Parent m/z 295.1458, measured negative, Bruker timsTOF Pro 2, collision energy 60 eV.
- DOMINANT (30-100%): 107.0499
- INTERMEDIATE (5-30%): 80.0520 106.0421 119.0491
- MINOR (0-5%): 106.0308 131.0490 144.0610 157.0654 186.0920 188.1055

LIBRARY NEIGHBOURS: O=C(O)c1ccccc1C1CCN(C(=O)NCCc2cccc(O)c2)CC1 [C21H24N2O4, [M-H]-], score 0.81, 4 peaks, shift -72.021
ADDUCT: [M-H]-
CANDIDATE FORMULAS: C11H20N8S (-0.3 ppm), C18H20N2O2 (+2.0 ppm), C12H22F2N2O4 (-5.7 ppm), C13H26FO4P (-7.4 ppm); 23 CHNOPSFCl formulas within 10 ppm
FORMULA: C18H20N2O2
FRAGMENTS: 186.0920 C12H12NO-; 119.0491 C8H7O-; 107.0499 C7H7O-; 106.0421 C7H6O-; 106.0308 C6H4NO-; 80.0520 C5H6N-
RDBE: 10
SMILES: Cc1[nH]ccc1C(=O)N1CCC2(CCc3ccccc3O2)C1
